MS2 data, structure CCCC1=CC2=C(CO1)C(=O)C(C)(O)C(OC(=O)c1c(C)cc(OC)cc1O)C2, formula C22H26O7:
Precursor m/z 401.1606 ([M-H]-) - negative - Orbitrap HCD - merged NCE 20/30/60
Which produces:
medium [5–30 %]: m/z 135.0450 107.0501 149.0606
tall [> 30 %]: m/z 181.0502 137.0606 219.1018 122.0372 177.0917
